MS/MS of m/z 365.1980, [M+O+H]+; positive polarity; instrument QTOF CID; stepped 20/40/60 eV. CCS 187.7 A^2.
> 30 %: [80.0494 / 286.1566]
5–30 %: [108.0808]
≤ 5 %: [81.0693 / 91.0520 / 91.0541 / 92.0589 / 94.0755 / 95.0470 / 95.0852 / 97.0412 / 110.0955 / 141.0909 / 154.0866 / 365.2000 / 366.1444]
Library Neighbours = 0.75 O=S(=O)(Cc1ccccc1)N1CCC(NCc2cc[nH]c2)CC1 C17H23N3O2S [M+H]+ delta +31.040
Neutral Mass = 348.1950
Candidate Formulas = C21H24N4O (+2.3 ppm), C13H28N6O3S (+4.2 ppm), C10H26F2N6O5 (+7.3 ppm), C15H29ClN4O3 (+8.6 ppm), C15H28F4O4 (+9.9 ppm); 33 CHNOPSFCl formulas within 10 ppm
Formula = C21H24N4O
Groups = tertiary amine; benzene ring; pyrrolidine
Smiles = c1ccc(Cc2noc(C34CCCC3CN(Cc3cc[nH]c3)C4)n2)cc1
